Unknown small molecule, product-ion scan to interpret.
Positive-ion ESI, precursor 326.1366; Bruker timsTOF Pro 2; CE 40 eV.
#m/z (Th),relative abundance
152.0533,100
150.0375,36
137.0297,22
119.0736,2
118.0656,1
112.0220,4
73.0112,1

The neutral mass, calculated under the [M+H]+ assumption, is 326.1366 - 1.0073 = 325.1293 Da.
At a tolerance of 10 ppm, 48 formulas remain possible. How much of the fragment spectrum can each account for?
C10H18F3N7S -1.0 ppm, 100%
C20H20FNS -2.2 ppm, 100%
C15H23N3OS2 +3.3 ppm, 100%
C12H19N7O2S -8.5 ppm, 100%
While C15H23N3OS2 and C10H18F3N7S explain an equal share of the peaks, the assignment goes to C15H23N3OS2 (+3.3 ppm, RDBE 6).
What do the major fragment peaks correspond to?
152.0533 C8H10NS+, loss of C7H14N2OS
150.0375 C8H8NS+, loss of C7H16N2OS
137.0297 C7H7NS+, loss of C8H17N2OS
112.0220 C5H6NS+, loss of C10H18N2OS
Rough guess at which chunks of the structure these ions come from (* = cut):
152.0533 *C(c1ncc(C)s1)C1CC1
150.0375 *C(c1ncc(C)s1)C1CC1
137.0297 *c1cnc(C(*)C2CC2)s1
112.0220 *C(*)c1ncc(C)s1
This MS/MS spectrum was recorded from c1(C)cnc(C(NC(=O)NCC2(SC)CCC2)C2CC2)s1, which has the formula C15H23N3OS2.
